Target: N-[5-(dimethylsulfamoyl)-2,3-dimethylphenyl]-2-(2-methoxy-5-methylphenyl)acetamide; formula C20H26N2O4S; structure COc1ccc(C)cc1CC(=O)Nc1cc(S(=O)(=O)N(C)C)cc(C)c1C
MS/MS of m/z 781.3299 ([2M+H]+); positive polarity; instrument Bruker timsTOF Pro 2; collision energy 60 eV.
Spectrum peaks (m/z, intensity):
105.0703	6	C8H9+
134.0970	4	C9H12N+
135.0809	100	C9H11O+
184.0426	3	C8H10NO2S+
229.1010	12
239.1307	7
250.1228	4	C17H16NO+
254.1550	22	C17H20NO+
282.1499	3	C18H20NO2+
Collision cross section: 274.4
